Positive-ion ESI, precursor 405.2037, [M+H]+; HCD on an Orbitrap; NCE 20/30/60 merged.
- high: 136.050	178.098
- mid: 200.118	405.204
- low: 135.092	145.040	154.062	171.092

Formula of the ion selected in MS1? C22H25N6O2+. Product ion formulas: 200.118 C12H14N3+, 178.098 C9H12N3O+, 136.050 C6H6N3O+. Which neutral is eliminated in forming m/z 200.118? C10H11N3O2. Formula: C22H24N6O2. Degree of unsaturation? 14. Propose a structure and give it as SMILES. Cn1nc2c(c1NC(=O)C(=O)N1CCc3c(cnn3-c3ccccc3)C1)CCCC2.
